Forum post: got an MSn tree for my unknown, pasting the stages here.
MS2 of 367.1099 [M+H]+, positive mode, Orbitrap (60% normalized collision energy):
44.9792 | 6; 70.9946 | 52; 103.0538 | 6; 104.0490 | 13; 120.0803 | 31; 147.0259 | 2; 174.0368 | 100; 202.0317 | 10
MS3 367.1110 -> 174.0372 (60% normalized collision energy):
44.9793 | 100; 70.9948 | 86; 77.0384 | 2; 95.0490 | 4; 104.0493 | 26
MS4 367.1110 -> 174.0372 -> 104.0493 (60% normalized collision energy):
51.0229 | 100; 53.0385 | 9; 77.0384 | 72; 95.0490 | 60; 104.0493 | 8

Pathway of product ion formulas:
C20H19N2O3S+ -(C10H11NO3)-> C10H8NS+
Predicted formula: C20H18N2O3S
Structure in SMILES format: O=C(Cc1csc(-c2ccccc2)n1)NC(Cc1ccccc1)C(=O)O
